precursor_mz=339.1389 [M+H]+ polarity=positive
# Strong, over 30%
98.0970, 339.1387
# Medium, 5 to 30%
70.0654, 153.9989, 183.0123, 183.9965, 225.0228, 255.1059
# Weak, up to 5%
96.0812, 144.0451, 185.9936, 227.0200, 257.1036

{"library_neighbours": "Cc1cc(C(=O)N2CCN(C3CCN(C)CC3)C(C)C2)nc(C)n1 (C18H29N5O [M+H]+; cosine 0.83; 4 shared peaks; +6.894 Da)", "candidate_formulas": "C21H19FO3 (-0.6 ppm), C16H20ClFN4O (+1.9 ppm), C9H14F4N10 (-6.7 ppm), C8H21F3N6O3S (-9.4 ppm); 64 CHNOPSFCl formulas within 10 ppm", "formula": "C16H20ClFN4O", "precursor_ion": "C16H21ClFN4O+", "fragments": "255.1059 C13H17ClFN2+, 98.0970 C6H12N+, 70.0654 C4H8N+", "smiles": "Cc1nc(C(NC2CCN(C)CC2)c2ccc(Cl)c(F)c2)no1", "instrument": "Bruker timsTOF Pro 2", "collision_energy": "stepped 20/40/60 eV", "ccs": "180.2"}
